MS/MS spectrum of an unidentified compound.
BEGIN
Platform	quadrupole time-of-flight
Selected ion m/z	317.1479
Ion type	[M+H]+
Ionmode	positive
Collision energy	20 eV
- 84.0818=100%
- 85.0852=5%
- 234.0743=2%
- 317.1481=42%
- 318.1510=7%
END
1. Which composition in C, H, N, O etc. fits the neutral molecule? C15H19F3N2O2
2. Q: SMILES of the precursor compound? Cc1c(NC(=O)C2CCCCN2)cccc1OCC(F)(F)F
